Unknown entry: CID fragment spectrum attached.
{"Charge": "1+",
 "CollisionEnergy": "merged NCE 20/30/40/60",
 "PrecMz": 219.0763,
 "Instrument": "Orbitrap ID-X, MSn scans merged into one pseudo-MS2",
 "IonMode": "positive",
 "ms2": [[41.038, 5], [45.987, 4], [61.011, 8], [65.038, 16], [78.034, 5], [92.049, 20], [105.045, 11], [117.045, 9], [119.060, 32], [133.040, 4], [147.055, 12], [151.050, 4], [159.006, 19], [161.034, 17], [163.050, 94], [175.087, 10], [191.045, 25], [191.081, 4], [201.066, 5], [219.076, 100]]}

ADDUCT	[M+H]+
FORMULA	C11H10N2O3
SMILES	[nH]1c(=O)n(C2CC2)c2cc(C(=O)O)ccc12
